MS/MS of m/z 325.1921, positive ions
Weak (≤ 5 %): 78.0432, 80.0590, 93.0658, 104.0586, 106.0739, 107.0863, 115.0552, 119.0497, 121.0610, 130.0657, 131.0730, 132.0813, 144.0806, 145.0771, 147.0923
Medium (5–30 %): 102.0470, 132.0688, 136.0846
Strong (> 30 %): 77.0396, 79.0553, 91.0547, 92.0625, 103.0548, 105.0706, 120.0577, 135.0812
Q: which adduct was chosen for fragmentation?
[M+H]+
Possible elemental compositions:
C20H24N2O2 (+3.2 ppm), C15H30FO4P (-5.4 ppm), C15H25ClN6 (+5.9 ppm), C14H29ClN2O4 (+10.0 ppm); 27 CHNOPSFCl formulas within 10 ppm
Elemental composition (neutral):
C20H24N2O2
Label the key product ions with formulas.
135.0812 C9H11O+, 120.0577 C8H8O+, 77.0396 C6H5+
What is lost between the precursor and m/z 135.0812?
C11H14N2O
Report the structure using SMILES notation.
COc1cc(CN2CCc3c(cccc3NC(C)=O)C2)ccc1C
Instrument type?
Bruker timsTOF Pro 2
Energy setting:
60 eV
Collision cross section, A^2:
182.3
